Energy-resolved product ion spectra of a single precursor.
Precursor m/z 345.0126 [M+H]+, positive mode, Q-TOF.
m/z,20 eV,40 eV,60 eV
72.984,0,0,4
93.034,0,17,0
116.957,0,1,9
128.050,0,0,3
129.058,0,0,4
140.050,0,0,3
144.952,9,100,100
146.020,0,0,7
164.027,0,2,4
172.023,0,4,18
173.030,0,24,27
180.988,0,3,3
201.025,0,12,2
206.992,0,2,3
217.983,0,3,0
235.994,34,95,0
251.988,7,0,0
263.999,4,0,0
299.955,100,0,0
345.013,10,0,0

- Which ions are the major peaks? 299.955 C11H7ClNO3S2+, 235.994 C11H7ClNOS+, 172.023 C10H6NS+
- Neutral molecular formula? C13H13ClN2O3S2
- Structural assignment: CN(C)S(=O)(=O)c1ccc(NC(=O)c2cc(Cl)cs2)cc1
